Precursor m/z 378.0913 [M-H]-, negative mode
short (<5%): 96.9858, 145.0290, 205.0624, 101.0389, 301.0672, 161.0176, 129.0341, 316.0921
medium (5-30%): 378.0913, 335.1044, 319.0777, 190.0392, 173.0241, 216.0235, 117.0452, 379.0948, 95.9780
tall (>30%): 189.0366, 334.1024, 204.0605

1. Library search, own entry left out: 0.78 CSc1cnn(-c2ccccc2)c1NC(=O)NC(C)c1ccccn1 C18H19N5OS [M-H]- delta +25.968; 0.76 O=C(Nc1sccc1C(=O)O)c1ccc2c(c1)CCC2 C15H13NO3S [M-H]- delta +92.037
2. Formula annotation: C20H17N3O3S
3. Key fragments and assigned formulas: 334.1024 C19H16N3OS-; 216.0235 C10H6N3OS-; 204.0605 C10H10N3S-; 173.0241 C10H5O3-; 145.0290 C9H5O2-
4. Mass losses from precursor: CO2 (carbon dioxide) to 334.1024
5. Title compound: N-[4-(methylsulfanyl)-1-phenyl-1H-pyrazol-5-yl]-1-oxo-3,4-dihydro-1H-2-benzopyran-3-carboxamide
6. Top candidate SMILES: CSc1cnn(-c2ccccc2)c1NC(=O)C1Cc2ccccc2C(=O)O1
7. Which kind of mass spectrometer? Bruker timsTOF Pro 2
8. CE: stepped 20/40/60 eV
9. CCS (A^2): 259.1
